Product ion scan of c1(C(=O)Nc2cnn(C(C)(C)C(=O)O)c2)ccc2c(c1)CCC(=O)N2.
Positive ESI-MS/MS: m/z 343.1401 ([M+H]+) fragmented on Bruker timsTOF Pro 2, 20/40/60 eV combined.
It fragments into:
91.055, 4;
104.050, 3;
117.058, 4;
118.066, 16;
146.061, 14;
174.056, 100;
257.104, 16;
297.135, 37;
343.141, 43
